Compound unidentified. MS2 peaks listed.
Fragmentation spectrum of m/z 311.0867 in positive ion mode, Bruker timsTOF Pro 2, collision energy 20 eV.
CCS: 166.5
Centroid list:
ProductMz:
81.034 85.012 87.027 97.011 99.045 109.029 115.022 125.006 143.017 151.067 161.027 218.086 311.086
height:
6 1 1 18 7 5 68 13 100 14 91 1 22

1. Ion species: [M+H]+
2. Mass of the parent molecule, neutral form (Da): 310.0787
3. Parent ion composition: C14H16FN2O3S+
4. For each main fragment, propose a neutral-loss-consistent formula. 151.067 C8H8FN2+
5. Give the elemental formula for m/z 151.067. C8H8FN2+
6. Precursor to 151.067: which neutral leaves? C6H8O3S
7. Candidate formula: C14H15FN2O3S
8. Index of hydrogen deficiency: 8
9. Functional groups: sulfone; benzene ring; aryl fluoride
10. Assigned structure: C1(Cc2nc(-c3ccc(C)c(F)c3)no2)CCCS1(=O)=O
